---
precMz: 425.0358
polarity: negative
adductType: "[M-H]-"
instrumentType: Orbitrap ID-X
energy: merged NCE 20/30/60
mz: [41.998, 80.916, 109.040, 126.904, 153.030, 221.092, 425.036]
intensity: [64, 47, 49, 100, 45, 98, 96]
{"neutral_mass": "426.0440", "precursor_ion": "C17H18IN2O3-", "fragments": "221.092 C11H13N2O3-, 153.030 C6H5N2O3-, 126.904 I-, 109.040 C5H5N2O-, 41.998 CNO-", "diagnostic_ions": "126.904 = iodide; 41.998 = cyanate", "formula": "C17H19IN2O3", "rdbe": "9", "smiles": "C1CCCC1OC(=O)C1=C(C)NC(=O)NC1c1cccc(I)c1"}
